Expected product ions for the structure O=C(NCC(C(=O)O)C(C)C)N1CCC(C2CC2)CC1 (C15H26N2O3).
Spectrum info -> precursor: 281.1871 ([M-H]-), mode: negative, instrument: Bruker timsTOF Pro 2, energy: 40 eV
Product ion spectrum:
83.050[6]
101.060[100]
156.068[5]
167.120[17]
281.189[6]
